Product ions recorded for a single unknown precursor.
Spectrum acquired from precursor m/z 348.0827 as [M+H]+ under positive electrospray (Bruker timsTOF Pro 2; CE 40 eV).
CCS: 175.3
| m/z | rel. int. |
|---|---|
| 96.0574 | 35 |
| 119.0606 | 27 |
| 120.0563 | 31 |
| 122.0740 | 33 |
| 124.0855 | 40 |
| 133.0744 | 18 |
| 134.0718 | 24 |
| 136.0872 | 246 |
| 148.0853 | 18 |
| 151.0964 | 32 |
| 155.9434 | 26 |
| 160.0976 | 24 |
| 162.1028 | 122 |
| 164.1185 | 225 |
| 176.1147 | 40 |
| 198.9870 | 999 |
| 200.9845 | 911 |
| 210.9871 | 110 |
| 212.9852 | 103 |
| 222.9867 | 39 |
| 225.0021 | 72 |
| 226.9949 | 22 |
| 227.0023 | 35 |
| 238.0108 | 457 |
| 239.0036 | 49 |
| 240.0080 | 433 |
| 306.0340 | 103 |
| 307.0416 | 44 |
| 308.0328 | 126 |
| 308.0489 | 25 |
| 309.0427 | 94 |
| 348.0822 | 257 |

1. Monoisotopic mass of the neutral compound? 347.0746
2. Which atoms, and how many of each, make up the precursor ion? C15H19BrN5+
3. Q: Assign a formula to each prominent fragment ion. 306.0340 C12H13BrN5+; 238.0108 C10H11BrN2+; 225.0021 C9H10BrN2+; 210.9871 C8H8BrN2+; 198.9870 C7H8BrN2+; 164.1185 C9H14N3+; 162.1028 C9H12N3+; 136.0872 C7H10N3+
4. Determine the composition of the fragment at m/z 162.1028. C9H12N3+
5. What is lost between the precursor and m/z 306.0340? C3H6
6. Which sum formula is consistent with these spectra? C15H18BrN5
7. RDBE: 9
8. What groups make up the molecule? aniline nitrogen, pyridine, piperidine, aryl bromide
9. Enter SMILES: Brc1cncc(N2CCCC(c3nncn3C3CC3)C2)c1
10. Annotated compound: 3-bromo-5-[3-(4-cyclopropyl-4H-1,2,4-triazol-3-yl)piperidin-1-yl]pyridine
